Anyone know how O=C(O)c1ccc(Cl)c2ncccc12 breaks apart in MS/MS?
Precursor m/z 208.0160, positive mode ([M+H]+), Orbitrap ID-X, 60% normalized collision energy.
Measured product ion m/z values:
peak(77.0384, 4);
peak(89.0384, 18);
peak(91.0540, 8);
peak(95.0489, 11);
peak(101.0384, 6);
peak(116.0493, 21);
peak(119.0489, 13);
peak(126.0336, 6);
peak(128.0492, 100);
peak(129.0571, 16);
peak(144.0442, 19);
peak(154.0284, 15);
peak(162.0104, 19);
peak(163.0182, 9);
peak(164.0259, 84);
peak(180.0210, 6);
peak(208.0158, 22)
